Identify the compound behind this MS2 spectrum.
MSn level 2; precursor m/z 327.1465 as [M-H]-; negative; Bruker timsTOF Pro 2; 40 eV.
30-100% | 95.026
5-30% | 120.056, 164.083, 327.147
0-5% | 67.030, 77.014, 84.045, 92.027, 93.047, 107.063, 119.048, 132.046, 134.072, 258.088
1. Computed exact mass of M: 328.1535
2. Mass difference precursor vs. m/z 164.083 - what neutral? C9H9NO2
3. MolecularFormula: C17H20N4O3
4. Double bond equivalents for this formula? 10
5. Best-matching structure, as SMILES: COCc1cccc(NC(=O)c2ccnc(N3CCOCC3)n2)c1
6. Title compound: N-[3-(methoxymethyl)phenyl]-2-(morpholin-4-yl)pyrimidine-4-carboxamide
